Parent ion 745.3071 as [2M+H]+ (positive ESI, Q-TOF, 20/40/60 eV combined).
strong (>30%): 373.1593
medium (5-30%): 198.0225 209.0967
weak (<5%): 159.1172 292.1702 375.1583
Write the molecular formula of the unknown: C20H24N2O3S. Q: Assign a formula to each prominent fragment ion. 198.0225 C8H8NO3S+. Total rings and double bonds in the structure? 10. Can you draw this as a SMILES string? O=S(N)(=O)c1ccc(C)cc1C(=O)N1CC(c2ccc(C)cc2)CC1C.
